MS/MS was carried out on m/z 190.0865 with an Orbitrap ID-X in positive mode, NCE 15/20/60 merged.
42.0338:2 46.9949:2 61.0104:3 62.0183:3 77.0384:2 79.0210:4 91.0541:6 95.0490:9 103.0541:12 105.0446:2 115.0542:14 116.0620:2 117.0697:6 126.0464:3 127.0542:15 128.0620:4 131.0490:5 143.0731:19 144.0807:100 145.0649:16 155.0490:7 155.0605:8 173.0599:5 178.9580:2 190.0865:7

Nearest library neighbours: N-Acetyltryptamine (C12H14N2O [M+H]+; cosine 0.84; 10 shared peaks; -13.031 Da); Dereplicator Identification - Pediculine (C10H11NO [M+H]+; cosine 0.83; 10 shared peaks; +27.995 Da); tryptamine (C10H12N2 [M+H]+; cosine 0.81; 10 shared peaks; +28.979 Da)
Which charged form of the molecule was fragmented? [M+H]+
Formula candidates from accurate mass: C11H11NO2 (+1.3 ppm), C8H12FNO3 (-4.7 ppm)
Neutral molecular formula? C11H11NO2
Main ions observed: 155.0490 C11H7O+, 145.0649 C10H9O+, 144.0807 C10H10N+, 143.0731 C10H9N+, 127.0542 C10H7+, 115.0542 C9H7+, 103.0541 C8H7+, 91.0541 C7H7+
Double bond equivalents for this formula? 7
Which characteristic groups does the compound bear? carboxylic acid, primary amine, benzene ring, alkyne
Elucidated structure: C#Cc1ccc(CC(N)C(=O)O)cc1
